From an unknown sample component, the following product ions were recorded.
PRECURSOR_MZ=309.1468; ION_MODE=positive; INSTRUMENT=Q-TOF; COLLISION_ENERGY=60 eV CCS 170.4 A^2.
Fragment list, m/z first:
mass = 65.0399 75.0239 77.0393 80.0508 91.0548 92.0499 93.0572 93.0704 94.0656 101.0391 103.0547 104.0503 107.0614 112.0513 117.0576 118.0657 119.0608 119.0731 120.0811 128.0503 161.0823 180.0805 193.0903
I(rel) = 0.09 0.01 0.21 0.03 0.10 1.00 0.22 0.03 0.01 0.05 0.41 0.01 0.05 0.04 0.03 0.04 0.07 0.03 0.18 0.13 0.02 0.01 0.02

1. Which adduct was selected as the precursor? [M+H]+
2. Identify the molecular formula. C16H16N6O
3. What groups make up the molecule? amide; benzene ring; pyridine
4. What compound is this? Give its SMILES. O=C(NCc1ccccn1)C(Cc1ccccc1)n1cnnn1
5. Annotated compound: 3-phenyl-N-[(pyridin-2-yl)methyl]-2-(1H-1,2,3,4-tetrazol-1-yl)propanamide
